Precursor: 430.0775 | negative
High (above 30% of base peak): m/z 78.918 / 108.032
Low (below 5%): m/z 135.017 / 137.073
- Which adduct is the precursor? [M-H]-
- Give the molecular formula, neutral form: C20H22BrN3O3
- Interpreted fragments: 108.032 C5H4N2O-, 78.918 Br-
- Substructure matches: amide; benzene ring; pyridine; aryl bromide
- Connectivity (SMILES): CCn1cc(NC(=O)C(=O)NC2(c3ccc(Br)cc3)CCCC2)ccc1=O
- Name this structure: N-[1-(4-bromophenyl)cyclopentyl]-N'-(1-ethyl-6-oxo-1,6-dihydropyridin-3-yl)ethanediamide
- Which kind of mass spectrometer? Bruker timsTOF Pro 2
- Energy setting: 60 eV
- Collision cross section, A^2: 223.3
